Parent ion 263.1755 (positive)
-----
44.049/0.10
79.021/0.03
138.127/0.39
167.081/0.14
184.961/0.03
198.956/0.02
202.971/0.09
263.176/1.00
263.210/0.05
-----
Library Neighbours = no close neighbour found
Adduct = [M+H-H2O]+
Formula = C15H24N2O3
Fragments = 167.081 C8H11N2O2+; 138.127 C9H16N+; 44.049 C2H6N+
Smiles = CC(C)(O)C1CCN(Cc2noc3c2COCC3)CC1
Instrument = Orbitrap ID-X
Collision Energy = NCE 20
